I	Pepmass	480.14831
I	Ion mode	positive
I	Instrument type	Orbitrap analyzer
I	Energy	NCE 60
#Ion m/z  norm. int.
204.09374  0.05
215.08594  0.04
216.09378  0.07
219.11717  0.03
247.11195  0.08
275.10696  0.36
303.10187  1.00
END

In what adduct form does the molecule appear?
[M+H]+
What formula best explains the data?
C26H25NO6S
Can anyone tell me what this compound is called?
EiM07-29218
Deduced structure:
CSCCC(NC(=O)Cc1c(C)c2cc3c(-c4ccc(C)cc4)coc3cc2oc1=O)C(=O)O
